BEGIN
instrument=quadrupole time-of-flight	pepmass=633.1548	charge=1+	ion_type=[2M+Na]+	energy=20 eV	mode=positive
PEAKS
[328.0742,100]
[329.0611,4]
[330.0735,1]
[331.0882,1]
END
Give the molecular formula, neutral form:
C12H9F2N7O
Precursor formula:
C24H18F4N14NaO2+
